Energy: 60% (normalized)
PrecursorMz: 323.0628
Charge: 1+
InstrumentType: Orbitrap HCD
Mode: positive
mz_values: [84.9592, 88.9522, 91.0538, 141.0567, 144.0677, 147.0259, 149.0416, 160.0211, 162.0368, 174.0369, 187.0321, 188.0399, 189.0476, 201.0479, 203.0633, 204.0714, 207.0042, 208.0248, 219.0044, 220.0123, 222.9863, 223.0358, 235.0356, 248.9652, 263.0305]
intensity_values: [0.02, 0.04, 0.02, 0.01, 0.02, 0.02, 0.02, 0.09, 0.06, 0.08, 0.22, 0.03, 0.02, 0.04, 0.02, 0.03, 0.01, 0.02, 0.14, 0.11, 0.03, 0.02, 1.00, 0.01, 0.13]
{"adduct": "[M+H]+", "neutral_mass": "322.0558", "precursor_ion": "C13H15N4O2S2+", "fragments": "235.0356 C11H11N2S2+; 219.0044 C10H7N2S2+; 187.0321 C10H7N2S+", "formula": "C13H14N4O2S2", "smiles": "NC(=O)NC(=O)CSc1ncnc2sc3c(c12)CCCC3", "name": "N-[(5,6,7,8-tetrahydro[1]benzothieno[2,3-d]pyrimidin-4-ylsulfanyl)acetyl]urea"}
